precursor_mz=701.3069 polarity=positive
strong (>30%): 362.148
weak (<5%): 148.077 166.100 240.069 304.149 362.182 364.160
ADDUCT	[2M+Na]+
FORMULA	C19H21N3O3
FRAGMENTS	362.148 C19H21N3NaO3+
GROUPS	amide; lactam; benzene ring; pyridine; morpholine
SMILES	CN(Cc1ccccn1)C(=O)C1COCC(=O)N1Cc1ccccc1
INSTRUMENT	Bruker timsTOF Pro 2
COLLISION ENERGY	60 eV
CCS	253.2
